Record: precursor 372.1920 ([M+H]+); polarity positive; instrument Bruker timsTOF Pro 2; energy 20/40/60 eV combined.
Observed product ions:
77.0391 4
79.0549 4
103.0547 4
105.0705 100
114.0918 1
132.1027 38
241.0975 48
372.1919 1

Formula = C20H25N3O4
Groups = alcohol; urea; benzene ring; pyridine; morpholine
Smiles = Cc1ccc(Cn2cccc(NC(=O)N3CC(C)OC(CO)C3)c2=O)cc1
